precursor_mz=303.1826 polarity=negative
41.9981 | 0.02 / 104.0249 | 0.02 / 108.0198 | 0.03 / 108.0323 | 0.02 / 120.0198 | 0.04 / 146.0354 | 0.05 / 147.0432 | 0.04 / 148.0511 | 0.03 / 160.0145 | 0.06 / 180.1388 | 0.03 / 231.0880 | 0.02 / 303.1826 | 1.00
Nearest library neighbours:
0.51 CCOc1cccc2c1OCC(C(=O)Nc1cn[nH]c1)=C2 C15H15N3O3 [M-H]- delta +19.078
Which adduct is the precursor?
[M-H]-
What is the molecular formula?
C16H24N4O2
Formula, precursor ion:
C16H23N4O2-
If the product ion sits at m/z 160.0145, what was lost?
C9H21N
Elucidated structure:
Cc1nn2cc[nH]c(=O)c2c1C(=O)N(CC(C)C)CC(C)C
Which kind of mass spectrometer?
Orbitrap ID-X
Which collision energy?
stepped or merged NCE 20/60
